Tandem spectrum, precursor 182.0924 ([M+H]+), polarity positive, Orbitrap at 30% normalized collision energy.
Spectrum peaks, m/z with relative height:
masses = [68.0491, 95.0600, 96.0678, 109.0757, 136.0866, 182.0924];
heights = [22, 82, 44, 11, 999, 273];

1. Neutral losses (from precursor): CH2O2 (formic acid (or H2O + CO)) to 136.0866
2. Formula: C8H11N3O2
3. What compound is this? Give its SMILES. C(C(=O)O)c1nc(C2CC2)nn1C
